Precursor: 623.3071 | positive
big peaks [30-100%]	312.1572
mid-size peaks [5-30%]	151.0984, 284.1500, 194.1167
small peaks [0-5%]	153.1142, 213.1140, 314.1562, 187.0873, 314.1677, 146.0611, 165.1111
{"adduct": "[2M+H]+", "formula": "C15H17N7O", "fragments": "312.1572 C15H18N7O+; 151.0984 C7H11N4+", "rdbe": "11", "smiles": "CCc1nnc2n1CCN(C(=O)Cn1nnc3ccccc31)C2", "instrument": "Bruker timsTOF Pro 2", "collision_energy": "stepped 20/40/60 eV", "ccs": "223.2"}
